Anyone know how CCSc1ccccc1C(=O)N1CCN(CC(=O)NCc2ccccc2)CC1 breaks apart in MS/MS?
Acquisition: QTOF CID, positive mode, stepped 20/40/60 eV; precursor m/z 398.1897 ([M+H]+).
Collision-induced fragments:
| M/Z | INTENSITY |
| :-: | :-: |
| 91.0544 | 12 |
| 99.0917 | 4 |
| 103.0544 | 4 |
| 104.0618 | 4 |
| 109.0109 | 14 |
| 123.0266 | 9 |
| 132.0571 | 12 |
| 135.0267 | 72 |
| 137.0059 | 9 |
| 137.0222 | 3 |
| 137.0424 | 14 |
| 147.0267 | 100 |
| 149.0235 | 5 |
| 165.0373 | 84 |
| 167.0341 | 4 |
| 263.1217 | 19 |
| 398.1907 | 77 |
Collision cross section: 205.1
